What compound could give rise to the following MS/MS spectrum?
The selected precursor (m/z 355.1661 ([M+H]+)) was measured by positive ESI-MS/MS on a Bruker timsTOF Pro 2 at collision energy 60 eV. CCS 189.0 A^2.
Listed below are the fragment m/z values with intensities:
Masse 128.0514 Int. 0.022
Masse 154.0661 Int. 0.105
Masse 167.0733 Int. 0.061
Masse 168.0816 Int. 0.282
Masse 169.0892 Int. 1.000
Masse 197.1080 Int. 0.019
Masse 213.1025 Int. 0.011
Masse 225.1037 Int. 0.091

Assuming [M+H]+, subtracting the adduct gives 355.1661 - 1.0073 = 354.1588 Da for the neutral.
Elemental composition C20H22N2O4 (+2.4 ppm, RDBE 11), picked from 63 formulas within 10 ppm.
Interpretation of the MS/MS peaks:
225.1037 C14H13N2O+, loss of C6H10O3
169.0892 C12H11N+, loss of C8H12NO4
168.0816 C12H10N+, loss of C8H13NO4
167.0733 C12H9N+, loss of C8H14NO4
154.0661 C11H8N+, loss of C9H15NO4
For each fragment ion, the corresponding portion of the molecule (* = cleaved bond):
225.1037 *CNC(=O)c1cc(C2CC2)nc2ccccc12
169.0892 *c1cc(C2CC2)nc2ccccc12
168.0816 *c1cc(C2CC2)nc2ccccc12
167.0733 *c1cc(C2CC2)nc2ccccc12
Output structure O=C(NCC1(C(=O)O)CCOCC1)c1cc(C2CC2)nc2ccccc12, formula C20H22N2O4.
